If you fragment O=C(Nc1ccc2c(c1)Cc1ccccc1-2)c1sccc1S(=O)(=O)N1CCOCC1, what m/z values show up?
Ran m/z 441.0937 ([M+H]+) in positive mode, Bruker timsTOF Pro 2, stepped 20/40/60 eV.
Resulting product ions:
85.0525 26
88.0759 17
174.9523 11
180.0812 11
181.0707 6
228.0813 9
260.0052 28
262.0682 5
272.0534 53
274.0545 6
289.0561 22
290.0640 100
292.0626 9
354.0262 100
356.0237 13
441.0936 12
